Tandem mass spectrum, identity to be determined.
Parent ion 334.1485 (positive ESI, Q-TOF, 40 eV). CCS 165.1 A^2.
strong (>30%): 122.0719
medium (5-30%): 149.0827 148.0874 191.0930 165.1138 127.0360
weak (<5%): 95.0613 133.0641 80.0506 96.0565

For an [M+H]+ ion, the uncharged species has mass 334.1485 - 1.0073 = 333.1412 Da.
44 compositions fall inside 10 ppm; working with C16H17F2N5O (+3.3 ppm; RDBE 10).
Fragment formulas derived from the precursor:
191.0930 C9H11N4O+, loss of C7H7F2N
165.1138 C8H13N4+, loss of C8H5F2NO
149.0827 C7H9N4+, loss of C9H9F2NO
148.0874 C8H10N3+, loss of C8H8F2N2O
127.0360 C7H5F2+, loss of C9H13N5O
The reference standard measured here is N-[(2,5-difluorophenyl)methyl]-4-(pyrimidin-2-yl)piperazine-1-carboxamide, C16H17F2N5O, O=C(NCc1cc(F)ccc1F)N1CCN(c2ncccn2)CC1.
